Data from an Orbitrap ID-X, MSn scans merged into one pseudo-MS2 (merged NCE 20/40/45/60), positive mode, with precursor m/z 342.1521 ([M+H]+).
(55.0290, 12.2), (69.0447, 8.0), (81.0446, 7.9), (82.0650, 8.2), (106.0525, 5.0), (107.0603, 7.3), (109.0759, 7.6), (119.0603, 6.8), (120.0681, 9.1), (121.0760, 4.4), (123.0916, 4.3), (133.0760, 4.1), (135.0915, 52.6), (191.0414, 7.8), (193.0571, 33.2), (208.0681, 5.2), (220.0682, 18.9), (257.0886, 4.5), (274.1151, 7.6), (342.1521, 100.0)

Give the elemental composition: C18H17F2N5
Elemental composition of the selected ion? C18H18F2N5+
Note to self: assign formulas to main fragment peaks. 220.0682 C11H8F2N3+, 193.0571 C10H7F2N2+, 191.0414 C10H5F2N2+, 135.0915 C8H11N2+, 109.0759 C6H9N2+, 82.0650 C5H8N+, 81.0446 C4H5N2+, 69.0447 C3H5N2+
Structure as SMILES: Fc1cccc(F)c1-c1ccc(N2CCC(c3ncc[nH]3)CC2)nn1
